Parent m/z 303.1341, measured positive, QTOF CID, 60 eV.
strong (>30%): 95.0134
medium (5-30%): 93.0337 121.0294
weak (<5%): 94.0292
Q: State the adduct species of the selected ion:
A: [M+H]+
Q: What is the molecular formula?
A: C16H18N2O4
Q: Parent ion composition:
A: C16H19N2O4+
Q: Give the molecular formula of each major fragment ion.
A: 95.0134 C5H3O2+, 94.0292 C5H4NO+
Q: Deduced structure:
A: CCC(CO)NC(=O)c1ccc(NC(=O)c2ccco2)cc1
Q: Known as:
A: N-(4-{[(2S)-1-hydroxybutan-2-yl]carbamoyl}phenyl)furan-2-carboxamide
